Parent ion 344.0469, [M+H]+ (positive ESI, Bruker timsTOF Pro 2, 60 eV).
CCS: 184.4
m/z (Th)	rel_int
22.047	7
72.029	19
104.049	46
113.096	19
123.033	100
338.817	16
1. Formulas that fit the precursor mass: C13H14ClN3O4S (+0.8 ppm), C12H6FN9OS (-1.1 ppm), C11H10FN5O5S (+2.8 ppm); 112 CHNOPSFCl formulas within 10 ppm
2. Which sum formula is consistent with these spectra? C13H14ClN3O4S
3. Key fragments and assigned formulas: 104.049 C7H6N+
4. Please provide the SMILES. Cc1nc(CS(=O)(=O)C(C)C(=O)Nc2ccc(Cl)cc2)no1
